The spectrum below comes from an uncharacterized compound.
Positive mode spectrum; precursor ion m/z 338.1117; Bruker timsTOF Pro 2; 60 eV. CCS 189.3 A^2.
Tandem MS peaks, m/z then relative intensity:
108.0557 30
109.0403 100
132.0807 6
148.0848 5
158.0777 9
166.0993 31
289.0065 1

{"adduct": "[M+Na]+", "neutral_mass": "315.1219", "formula": "C16H17N3O4", "groups": "amide, benzene ring", "smiles": "NC(=O)CCn1nc(-c2ccc3c(c2)OCCCO3)ccc1=O"}
